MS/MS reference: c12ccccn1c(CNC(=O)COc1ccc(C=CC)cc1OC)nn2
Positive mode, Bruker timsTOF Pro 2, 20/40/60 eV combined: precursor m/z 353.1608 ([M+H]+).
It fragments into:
[353.161,100] [132.056,95] [133.064,84] [147.067,52] [120.056,29] [160.051,23] [162.069,16] [190.085,16]
Ion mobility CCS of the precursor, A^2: 178.7
